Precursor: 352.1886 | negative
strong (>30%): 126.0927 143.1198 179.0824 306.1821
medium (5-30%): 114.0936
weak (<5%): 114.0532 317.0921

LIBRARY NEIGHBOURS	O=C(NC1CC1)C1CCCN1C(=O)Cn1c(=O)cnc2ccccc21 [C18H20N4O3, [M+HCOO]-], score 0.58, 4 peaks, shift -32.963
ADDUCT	[M+HCOO]-
CANDIDATE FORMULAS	C16H25N3O3 (+2.6 ppm), C14H27F2N3S (+3.3 ppm), C14H22FN7 (-5.5 ppm), C10H26N7O2P (+6.0 ppm), C13H29N3O3S (-8.4 ppm); 14 CHNOPSFCl formulas within 10 ppm
FORMULA	C16H25N3O3
NAME	N-(butan-2-yl)-3-({[(2-methoxyphenyl)methyl]carbamoyl}amino)propanamide
SMILES	c1cccc(CNC(=O)NCCC(=O)NC(C)CC)c1OC
INSTRUMENT	Bruker timsTOF Pro 2
COLLISION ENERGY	stepped 20/40/60 eV
CCS	185.0
